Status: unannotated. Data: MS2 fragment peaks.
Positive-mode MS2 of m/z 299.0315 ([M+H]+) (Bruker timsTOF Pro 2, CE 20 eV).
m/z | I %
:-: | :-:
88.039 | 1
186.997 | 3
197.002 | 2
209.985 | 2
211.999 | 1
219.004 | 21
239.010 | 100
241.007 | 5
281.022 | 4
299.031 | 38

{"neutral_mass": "298.0235", "precursor_ion": "C9H10F3N2O4S+", "fragments": "281.022 C9H8F3N2O3S+; 241.007 C9H6FN2O3S+; 239.010 C7H6F3N2O2S+", "neutral_losses": "H2O (water) to 281.022, C2H4O2 (acetic acid) to 239.010", "formula": "C9H9F3N2O4S", "rdbe": "5", "groups": "carboxylic acid, sulfonamide, pyridine, trifluoromethyl", "smiles": "O=C(O)CCNS(=O)(=O)c1cccnc1C(F)(F)F"}
